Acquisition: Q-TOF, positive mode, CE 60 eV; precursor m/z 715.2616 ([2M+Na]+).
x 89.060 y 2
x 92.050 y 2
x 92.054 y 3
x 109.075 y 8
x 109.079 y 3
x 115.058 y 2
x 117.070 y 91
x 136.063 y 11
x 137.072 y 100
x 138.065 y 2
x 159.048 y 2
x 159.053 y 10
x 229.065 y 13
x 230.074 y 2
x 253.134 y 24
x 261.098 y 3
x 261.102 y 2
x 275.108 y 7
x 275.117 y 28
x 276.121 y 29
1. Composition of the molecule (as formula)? C18H22N2O3S
2. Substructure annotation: methoxy, aniline nitrogen, sulfonamide, benzene ring
3. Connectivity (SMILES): CCS(=O)(=O)Nc1ccc(NC2CCc3ccccc32)cc1OC
